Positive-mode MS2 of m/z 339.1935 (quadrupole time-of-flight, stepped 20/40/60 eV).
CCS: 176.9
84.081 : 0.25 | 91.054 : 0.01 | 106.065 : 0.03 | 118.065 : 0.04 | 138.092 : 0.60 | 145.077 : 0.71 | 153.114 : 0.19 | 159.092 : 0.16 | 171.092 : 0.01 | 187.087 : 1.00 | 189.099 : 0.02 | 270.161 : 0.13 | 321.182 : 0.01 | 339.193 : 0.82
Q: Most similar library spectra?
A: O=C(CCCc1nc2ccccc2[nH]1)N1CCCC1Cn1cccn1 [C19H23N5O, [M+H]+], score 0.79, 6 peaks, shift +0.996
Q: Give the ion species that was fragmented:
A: [M+H]+
Q: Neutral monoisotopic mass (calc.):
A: 338.1855
Q: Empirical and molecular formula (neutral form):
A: C18H22N6O
Q: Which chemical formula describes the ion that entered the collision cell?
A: C18H23N6O+
Q: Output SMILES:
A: Cc1cccc2[nH]c(CCC(=O)N3CCCC3Cn3cncn3)nc12
